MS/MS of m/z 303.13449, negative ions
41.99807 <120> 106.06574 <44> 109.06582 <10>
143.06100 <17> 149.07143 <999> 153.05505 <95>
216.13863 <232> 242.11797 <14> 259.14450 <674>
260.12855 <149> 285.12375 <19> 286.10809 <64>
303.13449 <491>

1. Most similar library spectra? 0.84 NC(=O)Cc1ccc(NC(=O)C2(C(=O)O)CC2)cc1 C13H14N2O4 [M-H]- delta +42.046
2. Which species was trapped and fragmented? [M-H]-
3. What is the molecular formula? C16H20N2O4
4. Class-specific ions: 41.99807 = cyanate
5. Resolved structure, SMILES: NC(=O)Cc1ccc(NC(=O)C2CCCC(C(=O)O)C2)cc1
6. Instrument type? Orbitrap ID-X
7. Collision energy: 30% (normalized)
